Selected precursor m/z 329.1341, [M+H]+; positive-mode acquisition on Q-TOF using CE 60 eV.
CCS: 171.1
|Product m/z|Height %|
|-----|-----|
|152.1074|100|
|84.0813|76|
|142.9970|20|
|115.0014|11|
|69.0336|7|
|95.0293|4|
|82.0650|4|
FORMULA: C15H21FN2O3S
SMILES: C(N)C1CCCN1C(=O)CC(C)S(=O)(=O)c1ccc(F)cc1
